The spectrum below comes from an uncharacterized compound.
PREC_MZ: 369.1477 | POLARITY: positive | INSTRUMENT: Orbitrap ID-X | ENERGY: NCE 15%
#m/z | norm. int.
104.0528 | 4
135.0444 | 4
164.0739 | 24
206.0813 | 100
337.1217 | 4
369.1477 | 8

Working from [M+H]+: M = 369.1477 - 1.0073 = 368.1404 Da.
Taking C17H24N2O5S from the 53 candidates at 5 ppm (-0.5 ppm error, RDBE 7).
Key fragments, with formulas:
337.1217 C16H21N2O4S+, loss of methanol (CH4O)
206.0813 C11H12NO3+, loss of C6H13NO2S
164.0739 C6H14NO2S+, loss of C11H11NO3
135.0444 C8H7O2+, loss of C9H18N2O3S; methylenedioxybenzyl or methoxybenzoyl
104.0528 C4H10NS+, loss of C13H15NO5
Candidate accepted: COC(=O)C(CCSC)NC(=O)CCNC(=O)c1cccc(OC)c1, C17H24N2O5S.
